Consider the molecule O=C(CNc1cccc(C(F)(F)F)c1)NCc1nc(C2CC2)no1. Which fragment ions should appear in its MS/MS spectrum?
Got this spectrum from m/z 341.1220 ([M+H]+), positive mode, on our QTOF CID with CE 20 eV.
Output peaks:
	111.0550   4
	140.0822   60
	174.0533   100
	236.0987   2
	321.1145   10
	341.1252   7
CCS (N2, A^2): 171.9
